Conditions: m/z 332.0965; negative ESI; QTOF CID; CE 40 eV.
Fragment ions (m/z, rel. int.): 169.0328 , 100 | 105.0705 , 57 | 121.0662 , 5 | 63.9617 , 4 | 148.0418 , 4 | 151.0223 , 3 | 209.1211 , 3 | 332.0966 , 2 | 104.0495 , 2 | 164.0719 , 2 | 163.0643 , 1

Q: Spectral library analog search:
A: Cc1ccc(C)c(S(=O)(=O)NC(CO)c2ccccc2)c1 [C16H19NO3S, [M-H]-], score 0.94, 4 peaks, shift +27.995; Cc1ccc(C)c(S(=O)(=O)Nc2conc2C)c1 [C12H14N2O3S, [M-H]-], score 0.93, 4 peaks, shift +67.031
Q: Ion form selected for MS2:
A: [M-H]-
Q: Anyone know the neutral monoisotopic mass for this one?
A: 333.1035
Q: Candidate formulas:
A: C15H13F2N5O2 (+0.1 ppm), C17H19NO4S (+0.9 ppm), C9H24ClN5O2S2 (-6.7 ppm), C8H18F2N5O5P (+7.2 ppm), C14H23NO4S2 (-9.2 ppm); 65 CHNOPSFCl formulas within 10 ppm
Q: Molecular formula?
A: C17H19NO4S
Q: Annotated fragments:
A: 169.0328 C8H9O2S-; 148.0418 C8H6NO2-; 121.0662 C8H9O-; 105.0705 C8H9-; 63.9617 O2S-
Q: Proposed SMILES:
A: c1(NS(=O)(=O)c2ccc(C)cc2C)cc(C(=O)OC)ccc1C
